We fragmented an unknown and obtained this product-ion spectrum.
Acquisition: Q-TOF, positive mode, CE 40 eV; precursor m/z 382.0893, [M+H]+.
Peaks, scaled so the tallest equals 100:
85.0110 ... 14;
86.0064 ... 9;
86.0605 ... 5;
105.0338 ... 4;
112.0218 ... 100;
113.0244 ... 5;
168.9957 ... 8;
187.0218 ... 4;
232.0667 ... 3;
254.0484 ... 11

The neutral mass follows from [M+H]+ as 382.0893 - 1.0073 = 381.0820 Da.
formula_candidates=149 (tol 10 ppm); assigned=C16H19N3O4S2; error=+0.9 ppm; rdbe=9
Key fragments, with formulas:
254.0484 C11H12NO4S+, loss of C5H8N2S
168.9957 C7H5O3S+, loss of C9H15N3OS
112.0218 C5H6NS+, loss of C11H14N2O4S
86.0605 C4H8NO+, loss of C12H12N2O3S2
86.0064 C3H4NS+, loss of C13H16N2O4S
Likely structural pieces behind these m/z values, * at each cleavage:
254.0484 *C(=O)c1cccc(S(=O)(=O)N2CCOCC2)c1
168.9957 *C(=O)c1cccc(S(*)(=O)=O)c1
112.0218 *C(C)c1cncs1
86.0605 *N1CCOCC1
These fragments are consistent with 3-(morpholine-4-sulfonyl)-N-[(1S)-1-(1,3-thiazol-5-yl)ethyl]benzamide, C16H19N3O4S2 (CC(NC(=O)c1cccc(S(=O)(=O)N2CCOCC2)c1)c1cncs1).
